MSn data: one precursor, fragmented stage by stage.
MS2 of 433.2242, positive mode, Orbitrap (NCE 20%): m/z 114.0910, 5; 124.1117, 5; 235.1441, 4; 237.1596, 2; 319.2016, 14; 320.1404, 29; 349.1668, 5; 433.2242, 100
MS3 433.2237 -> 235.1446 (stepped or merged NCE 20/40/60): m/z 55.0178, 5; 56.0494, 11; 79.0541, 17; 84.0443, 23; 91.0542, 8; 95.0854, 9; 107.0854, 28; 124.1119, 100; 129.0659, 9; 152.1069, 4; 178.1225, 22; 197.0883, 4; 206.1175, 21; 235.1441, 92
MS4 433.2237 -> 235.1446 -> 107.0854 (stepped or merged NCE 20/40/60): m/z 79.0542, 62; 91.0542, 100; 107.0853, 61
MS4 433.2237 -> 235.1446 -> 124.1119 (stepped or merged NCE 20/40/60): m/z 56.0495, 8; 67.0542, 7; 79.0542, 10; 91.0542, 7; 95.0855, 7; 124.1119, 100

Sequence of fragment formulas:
C22H30FN4O4+ -(C9H11FN2O2)-> C13H19N2O2+ -(C5H8N2O2)-> C8H11+
C22H30FN4O4+ -(C9H11FN2O2)-> C13H19N2O2+ -(C5H5NO2)-> C8H14N+
{"adduct": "[M+H]+", "formula": "C22H29FN4O4", "smiles": "O=C(C1CC(=O)N(C2CCOCC2)C1)N1CC2CCCC2(COc2ncc(F)cn2)C1"}
